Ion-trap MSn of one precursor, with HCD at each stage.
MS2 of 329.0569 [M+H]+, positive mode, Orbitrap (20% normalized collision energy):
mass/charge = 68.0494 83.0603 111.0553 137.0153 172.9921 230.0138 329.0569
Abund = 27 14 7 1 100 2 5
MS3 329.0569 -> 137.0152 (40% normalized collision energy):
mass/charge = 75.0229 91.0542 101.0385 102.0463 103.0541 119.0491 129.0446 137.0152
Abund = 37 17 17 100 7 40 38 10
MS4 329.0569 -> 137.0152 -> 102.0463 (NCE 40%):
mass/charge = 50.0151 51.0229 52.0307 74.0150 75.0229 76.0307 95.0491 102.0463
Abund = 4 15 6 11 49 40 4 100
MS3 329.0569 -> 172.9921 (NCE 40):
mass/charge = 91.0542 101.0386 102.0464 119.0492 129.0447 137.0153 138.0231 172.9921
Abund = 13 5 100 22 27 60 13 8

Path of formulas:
C13H15Cl2N4O2+ -(C5H9ClN4O2)-> C8H6Cl+ -(Cl)-> C8H6+
C13H15Cl2N4O2+ -(C5H8N4O2)-> C8H7Cl2+
1. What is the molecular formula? C13H14Cl2N4O2
2. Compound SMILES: CC(NC(=O)Cn1cc(CO)nn1)c1ccc(Cl)cc1Cl
